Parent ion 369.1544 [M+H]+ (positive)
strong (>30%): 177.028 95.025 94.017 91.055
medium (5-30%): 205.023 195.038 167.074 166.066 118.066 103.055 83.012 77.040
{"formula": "C17H19F3N4O2", "fragments": "205.023 C7H4F3N2O2+; 177.028 C6H4F3N2O+; 83.012 C2H2F3+", "smiles": "CN(C)C(CNC(=O)c1ccc(OCC(F)(F)F)nn1)c1ccccc1", "instrument": "Bruker timsTOF Pro 2", "collision_energy": "60 eV", "ccs": "189.4"}
